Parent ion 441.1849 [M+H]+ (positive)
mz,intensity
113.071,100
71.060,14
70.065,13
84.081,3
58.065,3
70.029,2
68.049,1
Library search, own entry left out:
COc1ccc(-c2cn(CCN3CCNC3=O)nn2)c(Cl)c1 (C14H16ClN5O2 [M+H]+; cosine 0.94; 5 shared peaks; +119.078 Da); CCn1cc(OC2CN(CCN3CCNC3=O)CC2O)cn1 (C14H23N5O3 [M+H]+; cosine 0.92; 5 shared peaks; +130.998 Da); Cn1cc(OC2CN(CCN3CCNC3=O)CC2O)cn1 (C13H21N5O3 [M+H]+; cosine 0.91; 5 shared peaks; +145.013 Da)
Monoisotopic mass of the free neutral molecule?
440.1779
Composition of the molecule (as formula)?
C24H26ClFN4O
What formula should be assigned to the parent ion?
C24H27ClFN4O+
Key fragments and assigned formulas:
113.071 C5H9N2O+, 71.060 C3H7N2+, 70.065 C4H8N+
Classification:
Organoheterocyclic compounds > Pyrroles > Substituted pyrroles
Which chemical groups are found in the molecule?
tertiary amine; urea; benzene ring; indole; piperidine; aryl fluoride; aryl chloride
What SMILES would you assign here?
O=C1NCCN1CCN1CCC(c2cn(-c3ccc(F)cc3)c3ccc(Cl)cc23)CC1
Identify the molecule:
Sertindole
Instrument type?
Orbitrap ID-X
Collision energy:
NCE 60%
